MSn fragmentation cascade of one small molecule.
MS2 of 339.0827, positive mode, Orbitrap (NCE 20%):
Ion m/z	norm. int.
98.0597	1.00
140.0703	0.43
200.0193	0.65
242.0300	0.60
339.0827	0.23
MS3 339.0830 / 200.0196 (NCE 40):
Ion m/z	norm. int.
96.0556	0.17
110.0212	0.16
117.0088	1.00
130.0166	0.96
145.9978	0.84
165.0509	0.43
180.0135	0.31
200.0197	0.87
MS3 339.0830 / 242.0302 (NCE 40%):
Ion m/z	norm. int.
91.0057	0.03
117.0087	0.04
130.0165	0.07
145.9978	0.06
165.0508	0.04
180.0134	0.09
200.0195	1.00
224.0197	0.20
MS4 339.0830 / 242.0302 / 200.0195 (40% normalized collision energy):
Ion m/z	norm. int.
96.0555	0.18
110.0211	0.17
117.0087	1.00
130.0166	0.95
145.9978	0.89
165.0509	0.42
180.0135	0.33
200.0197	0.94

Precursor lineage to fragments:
C12H15ClF3N4O2+, minus C7H9NO2 gives C5H6ClF3N3+
C12H15ClF3N4O2+, minus C5H7NO gives C7H8ClF3N3O+, minus C2H2O gives C5H6ClF3N3+
Question: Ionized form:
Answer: [M+H]+
Question: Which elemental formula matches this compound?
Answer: C12H14ClF3N4O2
Question: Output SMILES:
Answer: N(C(=O)CC1CCCC(=O)N1)c1nn(CC(F)(F)F)cc1Cl
